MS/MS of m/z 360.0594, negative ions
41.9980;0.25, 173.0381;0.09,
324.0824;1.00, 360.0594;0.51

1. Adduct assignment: [M+Cl]-
2. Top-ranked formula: C14H16FN3O3S
3. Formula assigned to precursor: C14H16ClFN3O3S-
4. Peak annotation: 324.0824 C14H15FN3O3S-; 41.9980 CNO-
5. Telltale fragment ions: 41.9980 = cyanate
6. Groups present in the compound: amide; thioether; benzene ring; aryl fluoride
7. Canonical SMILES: CCOCCSc1nnc(CNC(=O)c2ccc(F)cc2)o1
8. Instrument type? Orbitrap ID-X
9. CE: 15% (normalized)
